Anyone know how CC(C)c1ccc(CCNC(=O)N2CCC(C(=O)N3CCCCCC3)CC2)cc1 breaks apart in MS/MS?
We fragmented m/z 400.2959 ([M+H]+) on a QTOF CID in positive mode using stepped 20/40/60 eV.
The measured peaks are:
237.1601 = 100 "C13H21N2O2+"
194.1544 = 75 "C12H20NO+"
400.2958 = 74 "C24H38N3O2+"
126.0922 = 27 "C7H12NO+"
100.1126 = 18 "C6H14N+"
211.1811 = 16 "C12H23N2O+"
112.0759 = 14 "C6H10NO+"
119.0867 = 10 "C9H11+"
